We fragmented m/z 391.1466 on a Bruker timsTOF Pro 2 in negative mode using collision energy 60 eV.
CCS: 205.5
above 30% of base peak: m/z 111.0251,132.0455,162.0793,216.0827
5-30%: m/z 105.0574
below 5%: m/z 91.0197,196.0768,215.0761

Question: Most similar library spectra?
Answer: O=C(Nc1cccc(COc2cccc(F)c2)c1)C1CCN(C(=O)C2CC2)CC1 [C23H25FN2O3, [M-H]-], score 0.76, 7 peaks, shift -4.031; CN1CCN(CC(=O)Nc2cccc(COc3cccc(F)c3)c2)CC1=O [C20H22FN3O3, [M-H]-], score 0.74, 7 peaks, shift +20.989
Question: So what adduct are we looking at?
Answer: [M-H]-
Question: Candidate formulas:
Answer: C23H21FN2O3 (+0.7 ppm), C12H21FN8O6 (-7.5 ppm), C13H25N6O6P (-8.8 ppm), C22H29ClO2S (-9.7 ppm); 134 CHNOPSFCl formulas within 10 ppm
Question: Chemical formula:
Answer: C23H21FN2O3
Question: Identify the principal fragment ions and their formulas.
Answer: 162.0793 C9H10N2O-, 132.0455 C8H6NO-, 111.0251 C6H4FO-
Question: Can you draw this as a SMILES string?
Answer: O=C(Cc1ccccc1)NCC(=O)Nc1cccc(COc2cccc(F)c2)c1
